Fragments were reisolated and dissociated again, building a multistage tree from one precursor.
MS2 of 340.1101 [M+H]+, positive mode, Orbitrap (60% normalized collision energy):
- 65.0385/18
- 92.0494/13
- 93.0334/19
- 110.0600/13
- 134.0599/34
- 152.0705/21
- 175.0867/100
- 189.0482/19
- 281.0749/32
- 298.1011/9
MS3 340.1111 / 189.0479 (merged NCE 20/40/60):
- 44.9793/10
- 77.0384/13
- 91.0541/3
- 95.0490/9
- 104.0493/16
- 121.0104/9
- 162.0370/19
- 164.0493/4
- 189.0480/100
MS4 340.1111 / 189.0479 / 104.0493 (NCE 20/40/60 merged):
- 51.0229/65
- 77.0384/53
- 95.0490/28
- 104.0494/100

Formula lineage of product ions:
C18H18N3O2S+, minus C8H9NO2 gives C10H9N2S+, minus C3H3NS gives C7H6N+
Formula: C18H17N3O2S
Best-matching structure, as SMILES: CC(=O)Nc1cccc(Oc2nc(C)nc3sc4c(c23)CCC4)c1
